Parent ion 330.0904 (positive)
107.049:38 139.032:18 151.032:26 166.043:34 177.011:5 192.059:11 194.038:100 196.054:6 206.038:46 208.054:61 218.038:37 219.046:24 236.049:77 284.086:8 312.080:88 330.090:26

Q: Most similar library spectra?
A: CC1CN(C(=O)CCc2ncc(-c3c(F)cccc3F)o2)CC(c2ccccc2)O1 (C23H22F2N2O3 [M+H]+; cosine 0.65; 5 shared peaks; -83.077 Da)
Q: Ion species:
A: [M+H]+
Q: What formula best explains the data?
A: C16H15N3O3S
Q: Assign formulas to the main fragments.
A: 312.080 C16H14N3O2S+; 236.049 C10H10N3O2S+; 194.038 C8H8N3OS+
Q: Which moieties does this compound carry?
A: amide; benzene ring; thiazole; pyrimidine
Q: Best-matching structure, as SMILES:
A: Cc1nc2scc(C)n2c(=O)c1NC(=O)COc1ccccc1
Q: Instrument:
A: Orbitrap ID-X
Q: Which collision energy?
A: NCE 30%
